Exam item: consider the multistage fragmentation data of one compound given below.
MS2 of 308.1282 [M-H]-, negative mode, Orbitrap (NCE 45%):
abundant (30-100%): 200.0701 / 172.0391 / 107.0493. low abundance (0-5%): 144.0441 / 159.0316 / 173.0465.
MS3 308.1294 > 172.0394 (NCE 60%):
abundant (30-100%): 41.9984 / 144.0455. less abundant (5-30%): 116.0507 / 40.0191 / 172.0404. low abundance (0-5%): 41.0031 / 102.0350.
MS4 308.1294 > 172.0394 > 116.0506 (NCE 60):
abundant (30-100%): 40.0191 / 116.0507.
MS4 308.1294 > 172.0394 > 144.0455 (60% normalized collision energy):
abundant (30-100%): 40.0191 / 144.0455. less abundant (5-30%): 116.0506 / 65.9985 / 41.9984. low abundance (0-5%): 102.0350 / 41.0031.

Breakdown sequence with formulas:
C19H18NO3- -(C9H12O)-> C10H6NO2- -(C2O2)-> C8H6N-
C19H18NO3- -(C9H12O)-> C10H6NO2- -(CO)-> C9H6NO-
- Give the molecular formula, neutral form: C19H19NO3
- Translate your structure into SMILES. O=c1c(CCCOCc2ccccc2)c(O)[nH]c2ccccc12
